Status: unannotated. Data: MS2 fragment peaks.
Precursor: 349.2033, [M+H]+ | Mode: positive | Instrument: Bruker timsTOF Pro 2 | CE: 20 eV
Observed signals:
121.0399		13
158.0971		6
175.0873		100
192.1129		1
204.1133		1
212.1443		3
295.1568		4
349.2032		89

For [M+H]+ the neutral molecule weighs 349.2033 - 1.0073 = 348.1960.
Even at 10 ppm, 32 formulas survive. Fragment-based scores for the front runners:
C18H25FN4O2 -0.4 ppm, 96%
C21H24N4O +2.9 ppm, 99%
C18H28N4OS -6.8 ppm, 96%
C21H24N4O accounts for the largest share of fragment intensity and is selected (+2.9 ppm, RDBE 12).
Taking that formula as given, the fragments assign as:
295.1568 C17H19N4O+, loss of C4H6
175.0873 C10H11N2O+, loss of C11H14N2
158.0971 C11H12N+, loss of C10H13N3O
121.0399 C6H5N2O+, loss of C15H20N2
So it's Cc1ccc2c(CCNC(=O)c3ccc(NCC4CC4)nc3)c[nH]c2c1, which fits C21H24N4O.
